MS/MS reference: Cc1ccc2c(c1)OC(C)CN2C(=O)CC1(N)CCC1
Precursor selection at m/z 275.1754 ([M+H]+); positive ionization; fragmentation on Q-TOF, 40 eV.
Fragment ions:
162.0919	100 (C10H12NO+)
164.1077	73 (C10H14NO+)
134.0606	53 (C8H8NO+)
70.0654	49 (C4H8N+)
147.0686	15 (C9H9NO+)
230.1185	14 (C14H16NO2+)
144.0817	13 (C10H10N+)
134.0969	13 (C9H12N+)
122.0605	11 (C7H8NO+)
190.0868	8 (C11H12NO2+)
94.0653	8 (C6H8N+)
107.0497	8 (C7H7O+)
117.0699	7 (C9H9+)
123.0681	7 (C7H9NO+)
Collision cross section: 168.6
